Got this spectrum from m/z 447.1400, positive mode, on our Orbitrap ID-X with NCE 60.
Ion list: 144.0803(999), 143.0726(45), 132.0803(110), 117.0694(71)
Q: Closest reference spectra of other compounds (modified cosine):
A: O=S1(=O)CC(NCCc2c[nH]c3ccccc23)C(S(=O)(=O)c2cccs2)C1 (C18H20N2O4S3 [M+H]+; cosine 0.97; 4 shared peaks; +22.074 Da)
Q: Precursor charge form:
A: [M+H]+
Q: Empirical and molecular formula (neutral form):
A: C22H26N2O4S2
Q: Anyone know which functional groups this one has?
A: sulfone; secondary amine; benzene ring; indole
Q: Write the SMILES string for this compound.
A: CCc1ccc(S(=O)(=O)C2CS(=O)(=O)CC2NCCc2c[nH]c3ccccc23)cc1
